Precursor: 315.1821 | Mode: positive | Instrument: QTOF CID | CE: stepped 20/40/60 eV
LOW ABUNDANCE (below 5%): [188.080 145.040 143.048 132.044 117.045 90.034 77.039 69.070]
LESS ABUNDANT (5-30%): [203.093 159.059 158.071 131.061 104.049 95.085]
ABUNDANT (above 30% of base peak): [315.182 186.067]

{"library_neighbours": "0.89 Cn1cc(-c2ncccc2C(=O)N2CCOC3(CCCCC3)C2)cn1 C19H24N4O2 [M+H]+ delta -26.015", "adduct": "[M+H]+", "candidate_formulas": "C17H22N4O2 (+1.7 ppm), C14H23FN4O3 (-1.9 ppm), C12H22F4N4O (+5.9 ppm), C10H27N4O5P (+9.3 ppm), C12H20F2N8 (-9.8 ppm); 28 CHNOPSFCl formulas within 10 ppm", "formula": "C17H22N4O2", "fragments": "203.093 C10H11N4O+; 186.067 C10H8N3O+; 158.071 C9H8N3+; 131.061 C8H7N2+; 117.045 C7H5N2+; 95.085 C7H11+", "smiles": "Cn1cc(-c2ncccc2C(=O)NC2CCOC(C)(C)C2)cn1"}
